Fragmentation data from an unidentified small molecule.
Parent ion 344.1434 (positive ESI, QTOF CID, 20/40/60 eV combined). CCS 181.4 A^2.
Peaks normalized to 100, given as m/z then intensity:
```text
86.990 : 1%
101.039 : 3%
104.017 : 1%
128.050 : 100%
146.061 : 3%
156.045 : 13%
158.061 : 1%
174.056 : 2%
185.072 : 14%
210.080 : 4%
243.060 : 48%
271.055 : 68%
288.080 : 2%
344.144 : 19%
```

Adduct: [M+H]+
Neutral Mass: 343.1354
Precursor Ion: C18H22N3O2S+
Formula: C18H21N3O2S
Rdbe: 10
Groups: amide, thioether, benzene ring, pyridine
Smiles: CC(C)(C)NC(=O)C1CSCN1C(=O)c1nccc2ccccc12
